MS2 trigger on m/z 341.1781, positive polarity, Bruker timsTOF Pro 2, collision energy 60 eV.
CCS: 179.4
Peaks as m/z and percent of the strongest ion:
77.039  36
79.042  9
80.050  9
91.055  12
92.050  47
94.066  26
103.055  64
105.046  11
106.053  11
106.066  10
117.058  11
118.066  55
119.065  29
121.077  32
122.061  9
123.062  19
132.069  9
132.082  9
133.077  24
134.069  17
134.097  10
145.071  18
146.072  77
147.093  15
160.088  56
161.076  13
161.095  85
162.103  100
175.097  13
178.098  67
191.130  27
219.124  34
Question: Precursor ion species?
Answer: [M+H]+
Question: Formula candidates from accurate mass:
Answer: C19H21FN4O (+2.6 ppm), C11H20N10O3 (-3.4 ppm), C19H29FS2 (+4.0 ppm), C14H30ClN2O3P (+7.5 ppm); 43 CHNOPSFCl formulas within 10 ppm
Question: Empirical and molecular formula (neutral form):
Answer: C19H21FN4O
Question: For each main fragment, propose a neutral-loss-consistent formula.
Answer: 219.124 C11H15N4O+, 175.097 C9H11N4+, 123.062 C8H8F+, 77.039 C6H5+
Question: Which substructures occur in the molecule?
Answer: amide; benzene ring; pyridine; pyrazole; aryl fluoride
Question: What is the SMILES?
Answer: c1ccc(C(C)N(C)C(=O)c2cc(C)nc3c2c(C)nn3C)c(F)c1
